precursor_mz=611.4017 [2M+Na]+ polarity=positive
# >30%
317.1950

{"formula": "C15H26N4O2", "precursor_ion": "C30H52N8NaO4+", "fragments": "317.1950 C15H26N4NaO2+", "instrument": "Bruker timsTOF Pro 2", "collision_energy": "40 eV", "ccs": "246.3"}
